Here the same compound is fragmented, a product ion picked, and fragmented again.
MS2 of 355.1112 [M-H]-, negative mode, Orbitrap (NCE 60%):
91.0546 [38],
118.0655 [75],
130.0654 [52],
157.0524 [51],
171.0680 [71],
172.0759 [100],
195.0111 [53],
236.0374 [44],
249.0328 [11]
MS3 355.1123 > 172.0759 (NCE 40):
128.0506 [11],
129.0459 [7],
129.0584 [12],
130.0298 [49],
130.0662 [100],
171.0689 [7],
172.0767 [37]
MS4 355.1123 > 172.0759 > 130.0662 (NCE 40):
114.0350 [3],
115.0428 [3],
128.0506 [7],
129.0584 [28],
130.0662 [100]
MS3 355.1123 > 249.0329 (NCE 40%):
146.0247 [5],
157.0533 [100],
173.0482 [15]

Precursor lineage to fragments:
C19H19N2O3S- -(C8H9NO2S)-> C11H10NO- -(C2H2O)-> C9H8N-
C19H19N2O3S- -(C8H10)-> C11H9N2O3S-
Assigned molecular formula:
C19H20N2O3S
What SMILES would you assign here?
Cc1noc(C)c1-c1ccc(S(=O)(=O)NCCc2ccccc2)cc1
Proper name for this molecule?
4-(3,5-DIMETHYL-1,2-OXAZOL-4-YL)-N-(2-PHENYLETHYL)BENZENE-1-SULFONAMIDE
